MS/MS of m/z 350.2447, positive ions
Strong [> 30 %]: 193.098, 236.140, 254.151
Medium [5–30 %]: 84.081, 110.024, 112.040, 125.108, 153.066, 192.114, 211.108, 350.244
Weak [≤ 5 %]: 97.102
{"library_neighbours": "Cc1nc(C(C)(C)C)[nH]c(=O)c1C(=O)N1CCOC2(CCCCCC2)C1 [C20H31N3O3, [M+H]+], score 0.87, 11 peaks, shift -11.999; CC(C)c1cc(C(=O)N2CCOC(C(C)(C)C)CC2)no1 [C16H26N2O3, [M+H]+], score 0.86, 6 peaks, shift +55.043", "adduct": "[M+H]+", "candidate_formulas": "C16H32FN3O4 (-0.7 ppm), C19H31N3O3 (+2.5 ppm), C14H32ClN7O (+5.0 ppm); 17 CHNOPSFCl formulas within 10 ppm", "formula": "C19H31N3O3", "precursor_ion": "C19H32N3O3+", "groups": "amide; pyrimidine", "smiles": "Cc1nc(C(C)(C)C)[nH]c(=O)c1C(=O)NCCOC1CCCCC1C", "name": "2-tert-butyl-4-methyl-N-{2-[(2-methylcyclohexyl)oxy]ethyl}-6-oxo-1,6-dihydropyrimidine-5-carboxamide", "instrument": "Bruker timsTOF Pro 2", "collision_energy": "20/40/60 eV combined", "ccs": "194.5"}
